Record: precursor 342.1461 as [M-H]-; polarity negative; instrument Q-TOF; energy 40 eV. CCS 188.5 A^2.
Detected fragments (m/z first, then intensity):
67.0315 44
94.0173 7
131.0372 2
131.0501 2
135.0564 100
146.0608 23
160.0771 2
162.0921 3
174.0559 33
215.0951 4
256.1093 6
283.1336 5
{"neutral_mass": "343.1532", "precursor_ion": "C18H20N3O4-", "fragments": "256.1093 C14H14N3O2-, 215.0951 C13H13NO2-, 174.0559 C10H8NO2-, 162.0921 C10H12NO-, 146.0608 C9H8NO-, 135.0564 C7H7N2O-, 67.0315 C3H3N2-", "formula": "C18H21N3O4", "rdbe": "10", "groups": "carboxylic acid; amide; methoxy; benzene ring; pyrazole", "smiles": "COc1ccc(C(=O)O)c2c1CN(C(=O)CC(C)n1cccn1)CC2"}
